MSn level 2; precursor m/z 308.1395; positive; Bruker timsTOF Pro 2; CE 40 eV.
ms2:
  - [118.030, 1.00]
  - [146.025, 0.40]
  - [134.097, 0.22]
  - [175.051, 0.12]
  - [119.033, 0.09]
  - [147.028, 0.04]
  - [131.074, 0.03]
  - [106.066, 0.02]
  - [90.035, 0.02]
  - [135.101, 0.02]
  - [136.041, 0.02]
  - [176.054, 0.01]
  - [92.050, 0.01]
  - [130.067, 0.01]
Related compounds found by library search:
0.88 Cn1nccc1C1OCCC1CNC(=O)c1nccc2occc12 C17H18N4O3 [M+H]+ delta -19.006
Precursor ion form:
[M+H]+
So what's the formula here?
C18H17N3O2
Main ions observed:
175.051 C9H7N2O2+; 146.025 C8H4NO2+; 134.097 C9H12N+; 118.030 C7H4NO+
Annotated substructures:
amide; pyridine; furan
Canonical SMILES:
CC1(C)CN(C(=O)c2nccc3occc23)C1c1cccnc1
